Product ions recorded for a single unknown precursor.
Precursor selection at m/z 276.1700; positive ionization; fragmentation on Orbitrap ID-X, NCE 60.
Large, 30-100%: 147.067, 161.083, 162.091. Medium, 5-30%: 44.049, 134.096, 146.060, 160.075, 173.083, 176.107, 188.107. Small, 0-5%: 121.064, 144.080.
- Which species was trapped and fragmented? [M+H]+
- what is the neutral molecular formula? C15H21N3O2
- Origin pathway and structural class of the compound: Alkaloids; Tryptophan alkaloids; Pyrroloindole alkaloids
- Name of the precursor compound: physostigmine
- Output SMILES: CNC(=O)Oc1ccc2c(c1)C1(C)CCN(C)C1N2C
